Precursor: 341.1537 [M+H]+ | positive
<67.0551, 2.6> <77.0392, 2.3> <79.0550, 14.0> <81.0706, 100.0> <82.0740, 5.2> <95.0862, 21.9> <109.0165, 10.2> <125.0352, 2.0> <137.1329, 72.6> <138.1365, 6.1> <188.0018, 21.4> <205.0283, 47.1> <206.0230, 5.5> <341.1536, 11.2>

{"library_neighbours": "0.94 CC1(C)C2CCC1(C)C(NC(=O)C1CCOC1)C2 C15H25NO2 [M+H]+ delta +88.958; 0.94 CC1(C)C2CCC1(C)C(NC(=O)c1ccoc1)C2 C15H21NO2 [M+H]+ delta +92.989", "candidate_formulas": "C16H24N2O4S (+2.2 ppm), C13H22F6O3 (-2.6 ppm), C9H21FN8O3S (+6.7 ppm); 60 CHNOPSFCl formulas within 10 ppm", "formula": "C16H24N2O4S", "groups": "amide, sulfone", "smiles": "C1(NC(=O)c2coc(CS(C)(=O)=O)n2)CC2CCC1(C)C2(C)C", "instrument": "Bruker timsTOF Pro 2", "collision_energy": "stepped 20/40/60 eV", "ccs": "184.9"}
